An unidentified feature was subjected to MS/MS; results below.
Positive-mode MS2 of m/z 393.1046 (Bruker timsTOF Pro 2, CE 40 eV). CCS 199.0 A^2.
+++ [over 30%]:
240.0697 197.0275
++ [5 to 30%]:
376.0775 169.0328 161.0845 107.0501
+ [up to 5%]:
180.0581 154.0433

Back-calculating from [M+H]+, 393.1046 - 1.0073 yields a neutral mass of 392.0973 Da.
Elemental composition C19H21ClN2O3S (+3.0 ppm, RDBE 10), picked from 187 formulas within 10 ppm.
Observed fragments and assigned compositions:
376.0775 C19H19ClNO3S+, loss of ammonia (H3N)
240.0697 C11H14NO3S+, loss of C8H8ClN
197.0275 C9H9O3S+, loss of C10H13ClN2
169.0328 C8H9O2S+, loss of C11H13ClN2O
Interpreted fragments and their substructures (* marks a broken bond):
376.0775 *CCN(C(=O)c1cc(S(C)(=O)=O)ccc1C)C(C*)c1cccc(Cl)c1
240.0697 *CCN(*)C(=O)c1cc(S(C)(=O)=O)ccc1C
197.0275 *C(=O)c1cc(S(C)(=O)=O)ccc1C
169.0328 *c1cc(S(C)(=O)=O)ccc1C
Spectrum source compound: Cc1ccc(S(C)(=O)=O)cc1C(=O)N1CCNCC1c1cccc(Cl)c1, C19H21ClN2O3S.
